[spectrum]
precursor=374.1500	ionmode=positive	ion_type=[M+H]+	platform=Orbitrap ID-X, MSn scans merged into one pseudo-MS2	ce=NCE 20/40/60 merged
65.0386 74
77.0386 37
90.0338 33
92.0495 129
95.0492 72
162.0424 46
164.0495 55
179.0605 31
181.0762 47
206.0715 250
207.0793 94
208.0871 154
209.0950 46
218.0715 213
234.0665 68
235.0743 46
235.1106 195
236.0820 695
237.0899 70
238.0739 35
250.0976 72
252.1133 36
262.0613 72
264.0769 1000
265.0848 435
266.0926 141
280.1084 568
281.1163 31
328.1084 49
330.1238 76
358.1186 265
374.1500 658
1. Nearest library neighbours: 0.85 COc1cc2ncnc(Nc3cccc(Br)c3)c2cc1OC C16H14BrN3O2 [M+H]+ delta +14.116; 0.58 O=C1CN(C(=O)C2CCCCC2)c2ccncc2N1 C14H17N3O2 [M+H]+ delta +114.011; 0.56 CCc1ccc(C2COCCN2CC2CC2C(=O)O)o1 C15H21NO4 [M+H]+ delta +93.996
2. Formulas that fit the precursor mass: C22H19N3O3 (+0.2 ppm), C14H23N5O5S (+2.0 ppm), C11H22ClF2N7O3 (-3.6 ppm); 46 CHNOPSFCl formulas within 5 ppm
3. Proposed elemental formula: C22H19N3O3
4. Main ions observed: 358.1186 C21H16N3O3+; 330.1238 C20H16N3O2+; 280.1084 C16H14N3O2+; 266.0926 C15H12N3O2+; 264.0769 C15H10N3O2+; 236.0820 C14H10N3O+; 218.0715 C14H8N3+; 92.0495 C6H6N+
5. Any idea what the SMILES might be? c1cc(Nc2ncnc3cc(OC)c(OC)cc23)ccc1Oc1ccccc1
